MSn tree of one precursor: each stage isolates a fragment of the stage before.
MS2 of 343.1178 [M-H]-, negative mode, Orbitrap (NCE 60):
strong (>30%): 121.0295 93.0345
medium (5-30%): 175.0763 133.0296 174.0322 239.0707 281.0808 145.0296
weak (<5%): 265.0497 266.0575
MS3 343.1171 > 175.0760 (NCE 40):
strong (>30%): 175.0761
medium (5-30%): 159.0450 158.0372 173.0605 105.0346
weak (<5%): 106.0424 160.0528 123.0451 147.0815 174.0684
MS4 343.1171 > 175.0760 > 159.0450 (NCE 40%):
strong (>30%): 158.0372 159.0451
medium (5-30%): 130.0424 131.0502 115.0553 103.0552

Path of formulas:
C19H19O6- -(C8H8O4)-> C11H11O2- -(CH4)-> C10H7O2-
1. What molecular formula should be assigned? C19H20O6
2. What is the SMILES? CC1CC(=O)C2=C(C1)CC(O)C1(O)C2C(=O)c2cccc(O)c2C1O
3. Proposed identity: Elmycin A
4. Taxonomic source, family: Streptomycetaceae
